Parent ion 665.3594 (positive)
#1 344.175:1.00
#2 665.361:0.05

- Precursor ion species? [2M+Na]+
- Assigned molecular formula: C17H24FN3O2
- Precursor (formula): C34H48F2N6NaO4+
- Instrument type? Bruker timsTOF Pro 2
- CE: stepped 20/40/60 eV
- Collision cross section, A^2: 266.2
